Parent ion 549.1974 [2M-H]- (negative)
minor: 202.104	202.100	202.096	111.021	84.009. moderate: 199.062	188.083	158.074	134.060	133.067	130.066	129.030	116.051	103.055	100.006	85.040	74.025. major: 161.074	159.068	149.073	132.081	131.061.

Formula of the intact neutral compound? C12H13N5O3. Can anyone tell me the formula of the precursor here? C24H25N10O6-. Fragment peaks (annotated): 199.062 C10H7N4O-, 159.068 C8H7N4-, 158.074 C9H8N3-, 100.006 C3H2NO3-, 74.025 C2H4NO2-. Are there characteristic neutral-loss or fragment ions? 74.025 = glycinate. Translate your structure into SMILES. C(C(=O)NCC(=O)O)n1nnc(-c2ccc(C)cc2)n1. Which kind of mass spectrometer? Bruker timsTOF Pro 2. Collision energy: 60 eV. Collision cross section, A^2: 229.9.
